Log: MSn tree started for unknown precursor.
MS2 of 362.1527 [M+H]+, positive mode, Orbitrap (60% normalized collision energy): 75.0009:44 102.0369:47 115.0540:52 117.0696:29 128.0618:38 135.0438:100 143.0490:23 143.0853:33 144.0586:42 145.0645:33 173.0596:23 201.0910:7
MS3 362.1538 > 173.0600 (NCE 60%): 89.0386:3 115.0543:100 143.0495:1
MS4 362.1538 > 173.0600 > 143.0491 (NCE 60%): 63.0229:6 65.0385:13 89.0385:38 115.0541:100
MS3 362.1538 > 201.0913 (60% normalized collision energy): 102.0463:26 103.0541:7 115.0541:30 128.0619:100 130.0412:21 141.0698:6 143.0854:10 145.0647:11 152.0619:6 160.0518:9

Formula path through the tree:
C18H24N3O3S+ -(C7H15N3OS)-> C11H9O2+ -(CH2O)-> C10H7O+
C18H24N3O3S+ -(C5H11N3OS)-> C13H13O2+
Empirical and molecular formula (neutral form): C18H23N3O3S
Propose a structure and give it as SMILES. CCCc1nsc(NCC2(c3ccc4c(c3)OCO4)CCOCC2)n1
